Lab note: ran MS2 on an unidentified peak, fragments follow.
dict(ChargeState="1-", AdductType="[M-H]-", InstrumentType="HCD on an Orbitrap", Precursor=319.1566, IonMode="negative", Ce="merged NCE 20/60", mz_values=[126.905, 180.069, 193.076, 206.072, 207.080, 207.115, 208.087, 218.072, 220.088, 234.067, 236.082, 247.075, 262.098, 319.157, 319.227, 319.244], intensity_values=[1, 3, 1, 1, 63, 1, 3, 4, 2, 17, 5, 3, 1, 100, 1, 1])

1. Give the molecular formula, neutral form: C19H20N4O
2. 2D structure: CN1CCCC1C(=O)Nc1ccc(-c2nc3ccccc3[nH]2)cc1
